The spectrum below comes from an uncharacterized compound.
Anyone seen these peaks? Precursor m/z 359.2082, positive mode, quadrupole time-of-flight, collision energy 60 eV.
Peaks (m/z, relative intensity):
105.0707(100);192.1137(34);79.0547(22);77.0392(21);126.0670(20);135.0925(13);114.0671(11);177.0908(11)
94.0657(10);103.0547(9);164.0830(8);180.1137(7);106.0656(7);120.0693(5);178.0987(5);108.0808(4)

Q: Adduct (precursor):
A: [M+H]+
Q: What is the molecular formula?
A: C19H26N4O3
Q: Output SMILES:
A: c1(=O)n(C)nc(C2CC(O)C(CNC(=O)Cc3cccc(C)c3)C2)n1C
